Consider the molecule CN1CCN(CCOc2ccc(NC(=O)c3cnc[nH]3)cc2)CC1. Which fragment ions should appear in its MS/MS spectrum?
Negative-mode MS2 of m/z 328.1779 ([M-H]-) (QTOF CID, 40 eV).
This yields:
67.030: 7 [C3H3N2-] | 94.018: 26 | 107.038: 93 | 134.025: 14 [C7H4NO2-] | 157.064: 8 | 201.055: 100 [C10H7N3O2-]
CCS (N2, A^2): 195.9
